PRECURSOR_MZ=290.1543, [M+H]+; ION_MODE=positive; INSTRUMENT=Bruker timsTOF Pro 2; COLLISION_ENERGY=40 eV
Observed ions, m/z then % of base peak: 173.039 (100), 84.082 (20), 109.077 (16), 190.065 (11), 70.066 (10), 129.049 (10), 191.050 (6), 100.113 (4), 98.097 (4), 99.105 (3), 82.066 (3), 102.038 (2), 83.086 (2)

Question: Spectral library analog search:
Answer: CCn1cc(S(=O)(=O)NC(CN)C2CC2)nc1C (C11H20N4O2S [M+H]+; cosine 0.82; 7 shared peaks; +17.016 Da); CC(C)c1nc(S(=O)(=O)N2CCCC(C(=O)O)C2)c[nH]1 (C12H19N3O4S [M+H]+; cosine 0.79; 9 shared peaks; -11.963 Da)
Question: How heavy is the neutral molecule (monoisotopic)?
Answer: 289.1460
Question: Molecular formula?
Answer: C12H23N3O3S
Question: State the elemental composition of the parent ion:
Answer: C12H24N3O3S+
Question: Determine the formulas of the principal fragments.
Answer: 173.039 C6H9N2O2S+, 109.077 C6H9N2+, 84.082 C5H10N+
Question: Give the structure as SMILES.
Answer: CCC(O)(CC)CNS(=O)(=O)c1c[nH]c(C(C)C)n1
